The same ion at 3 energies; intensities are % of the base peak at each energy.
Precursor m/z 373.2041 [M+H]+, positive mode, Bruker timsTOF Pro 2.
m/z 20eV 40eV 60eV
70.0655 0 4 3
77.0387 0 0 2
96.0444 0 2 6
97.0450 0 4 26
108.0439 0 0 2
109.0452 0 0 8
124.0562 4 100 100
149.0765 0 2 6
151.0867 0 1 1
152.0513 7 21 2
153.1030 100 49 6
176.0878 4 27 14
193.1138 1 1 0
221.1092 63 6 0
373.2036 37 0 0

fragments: 221.1092 C12H14FN2O+; 176.0878 C11H11FN+; 152.0513 C8H7FNO+; 124.0562 C7H7FN+; 97.0450 C6H6F+
formula: C20H25FN4O2
smiles: CN(C)Cc1cc(OC2CCN(C(C(N)=O)c3ccc(F)cc3)C2)ccn1
name: 2-[3-({2-[(dimethylamino)methyl]pyridin-4-yl}oxy)pyrrolidin-1-yl]-2-(4-fluorophenyl)acetamide
